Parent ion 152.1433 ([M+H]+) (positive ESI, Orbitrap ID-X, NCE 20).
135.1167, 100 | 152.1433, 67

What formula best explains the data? C10H17N. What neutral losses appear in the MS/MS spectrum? H3N (ammonia) to 135.1167. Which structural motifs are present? primary amine. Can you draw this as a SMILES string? NC12CC3CC(CC(C3)C1)C2. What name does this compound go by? amantadine.
